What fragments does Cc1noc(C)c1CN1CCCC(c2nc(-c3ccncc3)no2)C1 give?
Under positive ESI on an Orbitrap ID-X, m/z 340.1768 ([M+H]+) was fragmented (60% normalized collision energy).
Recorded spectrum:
{"msms": {"43.0177": 63, "68.0491": [999, "C4H6N+"], "82.0648": [21, "C5H8N+"], "84.0804": [27, "C5H10N+"], "110.0596": [222, "C6H8NO+"], "121.0393": [35, "C6H5N2O+"], "231.1239": [60, "C12H15N4O+"]}}
